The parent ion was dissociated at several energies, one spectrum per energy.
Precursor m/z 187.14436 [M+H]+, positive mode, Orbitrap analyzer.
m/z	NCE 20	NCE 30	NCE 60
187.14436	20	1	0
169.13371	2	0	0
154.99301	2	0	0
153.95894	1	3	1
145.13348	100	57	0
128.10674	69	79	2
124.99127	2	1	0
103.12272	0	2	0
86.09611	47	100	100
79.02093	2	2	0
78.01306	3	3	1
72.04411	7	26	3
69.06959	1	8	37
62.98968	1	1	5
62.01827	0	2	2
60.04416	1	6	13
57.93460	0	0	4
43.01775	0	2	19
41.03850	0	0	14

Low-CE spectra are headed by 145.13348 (C7H17N2O+); high-CE spectra are headed by 86.09611 (C5H12N+).
Q: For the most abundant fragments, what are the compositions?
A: 145.13348 C7H17N2O+; 128.10674 C7H14NO+; 86.09611 C5H12N+; 72.04411 C3H6NO+; 69.06959 C5H9+; 60.04416 C2H6NO+; 43.01775 C2H3O+; 41.03850 C3H5+
Q: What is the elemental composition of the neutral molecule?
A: C9H18N2O2
Q: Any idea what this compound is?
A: N-(5-acetamidopentyl)acetamide
Q: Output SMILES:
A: C(CCCNC(C)=O)CNC(C)=O
